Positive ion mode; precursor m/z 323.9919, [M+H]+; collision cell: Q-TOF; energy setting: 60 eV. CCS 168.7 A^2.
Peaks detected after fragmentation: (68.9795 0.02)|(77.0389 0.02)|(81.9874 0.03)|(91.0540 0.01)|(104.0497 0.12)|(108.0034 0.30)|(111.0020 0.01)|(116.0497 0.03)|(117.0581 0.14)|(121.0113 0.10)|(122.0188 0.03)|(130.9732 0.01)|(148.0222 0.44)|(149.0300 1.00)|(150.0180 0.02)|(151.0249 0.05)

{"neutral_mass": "322.9841", "precursor_ion": "C14H11ClNO2S2+", "fragments": "149.0300 C8H7NS+, 148.0222 C8H6NS+, 121.0113 C7H5S+, 108.0034 C6H4S+", "diagnostic_ions": "77.0389 = phenyl", "formula": "C14H10ClNO2S2", "rdbe": "10", "groups": "benzene ring, thiazole, aryl chloride", "name": "2-[(4-chlorobenzenesulfonyl)methyl]-1,3-benzothiazole", "smiles": "c1cc(Cl)ccc1S(=O)(=O)Cc1nc2ccccc2s1"}
